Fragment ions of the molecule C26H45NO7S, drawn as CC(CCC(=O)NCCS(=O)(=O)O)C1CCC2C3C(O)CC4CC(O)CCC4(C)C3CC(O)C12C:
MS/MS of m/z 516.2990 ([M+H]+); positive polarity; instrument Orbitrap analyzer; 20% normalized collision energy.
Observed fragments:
462.268	100	C26H40NO4S+
337.254	79	C24H33O+
126.022	32	C2H8NO3S+
319.244	26
